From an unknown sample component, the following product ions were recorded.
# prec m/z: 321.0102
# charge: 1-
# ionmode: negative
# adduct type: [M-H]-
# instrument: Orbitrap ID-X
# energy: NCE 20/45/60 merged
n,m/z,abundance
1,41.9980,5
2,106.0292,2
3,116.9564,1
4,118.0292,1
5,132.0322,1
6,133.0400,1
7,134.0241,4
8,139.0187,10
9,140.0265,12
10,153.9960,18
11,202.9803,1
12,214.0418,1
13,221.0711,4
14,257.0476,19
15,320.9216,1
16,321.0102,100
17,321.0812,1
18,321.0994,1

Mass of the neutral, [M-H]- basis: 321.0102 + 1.0073 = 322.0175 Da
Within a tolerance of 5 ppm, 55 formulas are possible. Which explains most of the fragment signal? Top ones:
C13H11N2O4PS -0.7 ppm, 95%
C14H11ClN2O3S -1.3 ppm, 100%
C8H12ClN6O2PS +1.9 ppm, 99%
The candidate C14H11ClN2O3S wins on explained fragment intensity; error -1.3 ppm, RDBE 10.
Consistent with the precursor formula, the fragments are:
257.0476 C14H10ClN2O-, loss of sulfur dioxide (O2S)
221.0711 C14H9N2O-, loss of ClHO2S
153.9960 C6H4NO2S-, loss of C8H6ClNO
140.0265 C7H7ClN-, loss of C7H3NO3S
41.9980 CNO-, loss of C13H10ClNO2S; cyanate
Final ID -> c1(Cl)cc(N2C(=O)Nc3ccccc3S2(=O)=O)ccc1C | C14H11ClN2O3S
